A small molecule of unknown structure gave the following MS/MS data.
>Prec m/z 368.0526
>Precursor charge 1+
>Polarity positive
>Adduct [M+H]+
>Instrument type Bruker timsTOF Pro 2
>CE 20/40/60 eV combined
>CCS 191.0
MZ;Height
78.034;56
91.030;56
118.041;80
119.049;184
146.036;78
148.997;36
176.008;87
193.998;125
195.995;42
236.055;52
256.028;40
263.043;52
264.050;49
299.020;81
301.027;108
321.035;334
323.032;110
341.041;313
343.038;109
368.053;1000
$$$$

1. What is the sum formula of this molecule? C15H9ClF3N5O
2. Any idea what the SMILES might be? O=C(Nc1ccc(Cl)c(C(F)(F)F)c1)c1ccnc(-n2cncn2)c1
3. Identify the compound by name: N-[4-chloro-3-(trifluoromethyl)phenyl]-2-(1H-1,2,4-triazol-1-yl)pyridine-4-carboxamide
